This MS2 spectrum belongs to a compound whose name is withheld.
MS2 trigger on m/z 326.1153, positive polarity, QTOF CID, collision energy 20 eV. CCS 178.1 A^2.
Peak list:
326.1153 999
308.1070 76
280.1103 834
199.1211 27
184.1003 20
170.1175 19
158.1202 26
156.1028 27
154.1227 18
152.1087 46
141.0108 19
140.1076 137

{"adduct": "[M+H]+", "neutral_mass": "325.1081", "precursor_ion": "C16H21ClNO4+", "fragments": "308.1070 C16H19ClNO3+; 280.1103 C15H19ClNO2+; 140.1076 C8H14NO+", "neutral_losses": "H2O (water) to 308.1070, CH2O2 (formic acid (or H2O + CO)) to 280.1103", "formula": "C16H20ClNO4", "rdbe": "7", "groups": "carboxylic acid, amide, benzene ring, aryl chloride", "smiles": "O=C(O)CC1CCCN(C(=O)COc2ccc(Cl)cc2)CC1"}
